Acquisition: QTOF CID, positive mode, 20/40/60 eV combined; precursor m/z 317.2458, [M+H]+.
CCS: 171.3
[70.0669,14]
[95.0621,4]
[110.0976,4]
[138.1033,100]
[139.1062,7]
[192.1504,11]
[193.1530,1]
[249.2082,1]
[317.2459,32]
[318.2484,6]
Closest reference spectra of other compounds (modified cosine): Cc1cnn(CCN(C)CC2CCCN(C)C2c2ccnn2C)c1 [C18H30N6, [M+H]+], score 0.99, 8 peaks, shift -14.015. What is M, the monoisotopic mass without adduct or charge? 316.2375. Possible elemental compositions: C14H29FN6O (-0.5 ppm), C19H31F3 (+2.3 ppm), C17H28N6 (+3.1 ppm), C16H32N2O4 (+7.3 ppm); 8 CHNOPSFCl formulas within 10 ppm. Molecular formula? C17H28N6. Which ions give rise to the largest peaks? 192.1504 C11H18N3+, 138.1033 C7H12N3+, 70.0669 C4H8N+. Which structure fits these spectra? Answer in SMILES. C1CC(CN(C)CCn2cccn2)C(c2ccnn2C)N(C)C1. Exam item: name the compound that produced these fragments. methyl({[(2R,3S)-1-methyl-2-(1-methyl-1H-pyrazol-5-yl)piperidin-3-yl]methyl})[2-(1H-pyrazol-1-yl)ethyl]amine.
